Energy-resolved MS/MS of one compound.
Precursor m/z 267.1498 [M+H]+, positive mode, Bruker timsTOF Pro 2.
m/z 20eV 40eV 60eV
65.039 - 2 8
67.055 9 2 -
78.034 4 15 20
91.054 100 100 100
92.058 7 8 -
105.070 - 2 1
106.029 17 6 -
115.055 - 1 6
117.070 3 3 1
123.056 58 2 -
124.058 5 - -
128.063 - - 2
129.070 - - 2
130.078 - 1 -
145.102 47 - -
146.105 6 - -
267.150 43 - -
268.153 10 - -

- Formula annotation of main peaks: 145.102 C11H13+, 123.056 C6H7N2O+, 106.029 C6H4NO+, 91.054 C7H7+, 78.034 C5H4N+
- State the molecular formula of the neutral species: C17H18N2O
- Output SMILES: O=C(NCC1(c2ccccc2)CCC1)c1ccccn1
